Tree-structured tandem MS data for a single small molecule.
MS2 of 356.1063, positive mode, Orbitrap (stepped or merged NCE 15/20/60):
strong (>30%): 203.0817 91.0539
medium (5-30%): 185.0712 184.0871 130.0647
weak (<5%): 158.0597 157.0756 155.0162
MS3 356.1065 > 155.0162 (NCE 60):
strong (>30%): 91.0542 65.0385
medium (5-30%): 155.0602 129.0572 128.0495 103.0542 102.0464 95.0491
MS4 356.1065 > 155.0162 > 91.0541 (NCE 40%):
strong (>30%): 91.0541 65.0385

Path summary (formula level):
C18H18N3O3S+ -(C11H11N3O)-> C7H7O2S+ -(O2S)-> C7H7+
Adduct: [M+H]+
Formula: C18H17N3O3S
Smiles: Cc1ccc(S(=O)(=O)NC(=O)c2ccn(Cc3ccccc3)n2)cc1
